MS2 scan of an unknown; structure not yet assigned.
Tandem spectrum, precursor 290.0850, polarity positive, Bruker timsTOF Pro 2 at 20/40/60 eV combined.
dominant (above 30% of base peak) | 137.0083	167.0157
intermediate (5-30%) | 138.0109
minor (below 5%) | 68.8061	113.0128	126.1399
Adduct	[M+H-CH3OH]+
Formula	C16H19NO4S
Groups	amide; methoxy; furan; thiophene
Smiles	C(OC)C(NC(=O)c1cc2c(s1)CCOC2)c1ccc(C)o1
